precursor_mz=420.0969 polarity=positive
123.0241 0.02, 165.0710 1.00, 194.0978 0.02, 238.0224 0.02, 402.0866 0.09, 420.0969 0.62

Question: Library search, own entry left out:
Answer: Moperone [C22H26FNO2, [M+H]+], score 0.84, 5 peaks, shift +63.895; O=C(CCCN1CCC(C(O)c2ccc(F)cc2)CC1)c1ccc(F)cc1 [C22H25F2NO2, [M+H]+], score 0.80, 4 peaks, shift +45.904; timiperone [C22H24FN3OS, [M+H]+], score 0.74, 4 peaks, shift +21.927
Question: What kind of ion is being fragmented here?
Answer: [M+H]+
Question: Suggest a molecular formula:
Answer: C21H23BrFNO2
Question: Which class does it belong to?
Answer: Organooxygen compounds / Carbonyl compounds
Question: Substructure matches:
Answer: ketone, alcohol, tertiary amine, benzene ring, piperidine, aryl fluoride, aryl bromide
Question: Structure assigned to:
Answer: bromperidol
Question: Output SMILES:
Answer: O=C(CCCN1CCC(O)(c2ccc(Br)cc2)CC1)c1ccc(F)cc1
Question: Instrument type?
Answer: Orbitrap ID-X
Question: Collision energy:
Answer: 20% (normalized)
